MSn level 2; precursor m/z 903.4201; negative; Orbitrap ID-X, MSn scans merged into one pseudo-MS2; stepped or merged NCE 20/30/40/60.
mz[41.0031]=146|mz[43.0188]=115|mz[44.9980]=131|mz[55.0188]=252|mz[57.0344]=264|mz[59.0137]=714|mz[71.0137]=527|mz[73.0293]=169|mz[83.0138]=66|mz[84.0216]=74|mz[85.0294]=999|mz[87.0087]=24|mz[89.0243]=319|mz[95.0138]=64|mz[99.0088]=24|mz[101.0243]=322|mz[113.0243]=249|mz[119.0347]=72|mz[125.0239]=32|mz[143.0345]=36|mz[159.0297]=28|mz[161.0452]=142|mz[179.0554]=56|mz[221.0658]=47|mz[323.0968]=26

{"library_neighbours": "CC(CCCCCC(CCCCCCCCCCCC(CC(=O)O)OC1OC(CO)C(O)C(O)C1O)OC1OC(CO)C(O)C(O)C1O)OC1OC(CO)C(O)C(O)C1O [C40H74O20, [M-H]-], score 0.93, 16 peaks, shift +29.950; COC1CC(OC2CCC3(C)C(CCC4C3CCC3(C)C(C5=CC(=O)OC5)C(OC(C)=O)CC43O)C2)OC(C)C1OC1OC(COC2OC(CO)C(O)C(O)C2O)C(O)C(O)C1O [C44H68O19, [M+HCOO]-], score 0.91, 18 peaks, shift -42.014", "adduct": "[M+HCOO]-", "formula": "C42H66O18", "precursor_ion": "C43H67O20-", "fragments": "113.0243 C5H5O3-; 101.0243 C4H5O3-; 89.0243 C3H5O3-; 85.0294 C4H5O2-; 71.0137 C3H3O2-; 59.0137 C2H3O2-; 57.0344 C3H5O-; 55.0188 C3H3O-", "diagnostic_ions": "113.0243 = hexuronic-acid or hexose ring fragment; 59.0137 = acetate or sugar cross-ring ion", "rdbe": "10", "class": "Steroid lactones", "np_class": "Terpenoids > Steroids", "name": "Thevetin B", "smiles": "COC1C(O)C(OC2CCC3(C)C(CCC4C3CCC3(C)C(C5=CC(=O)OC5)CCC43O)C2)OC(C)C1OC1OC(COC2OC(CO)C(O)C(O)C2O)C(O)C(O)C1O", "main_family": "Apocynaceae"}
